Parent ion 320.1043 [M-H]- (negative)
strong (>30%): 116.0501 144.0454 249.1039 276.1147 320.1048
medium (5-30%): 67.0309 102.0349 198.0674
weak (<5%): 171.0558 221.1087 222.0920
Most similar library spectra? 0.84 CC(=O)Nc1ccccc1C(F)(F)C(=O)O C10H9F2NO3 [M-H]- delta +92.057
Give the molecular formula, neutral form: C18H15N3O3
Composition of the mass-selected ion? C18H14N3O3-
From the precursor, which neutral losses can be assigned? CO2 (carbon dioxide) to 276.1147
Rings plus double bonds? 13
Connectivity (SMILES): c1cc(C(=O)NCc2ccccc2-n2cccn2)ccc1C(=O)O
Instrument: Bruker timsTOF Pro 2
CE: stepped 20/40/60 eV
Collision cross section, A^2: 189.0
